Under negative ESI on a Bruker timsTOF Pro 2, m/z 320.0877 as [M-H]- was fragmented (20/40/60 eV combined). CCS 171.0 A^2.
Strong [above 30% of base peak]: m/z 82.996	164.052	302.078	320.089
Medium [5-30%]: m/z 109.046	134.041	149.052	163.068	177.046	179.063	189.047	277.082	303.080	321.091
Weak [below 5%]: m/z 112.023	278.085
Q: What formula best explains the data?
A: C15H16FN3O2S
Q: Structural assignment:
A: N(Cc1cccs1)C(=O)CNc1cc(C(N)=O)cc(F)c1C
Q: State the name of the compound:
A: 3-fluoro-4-methyl-5-[({[(thiophen-2-yl)methyl]carbamoyl}methyl)amino]benzamide
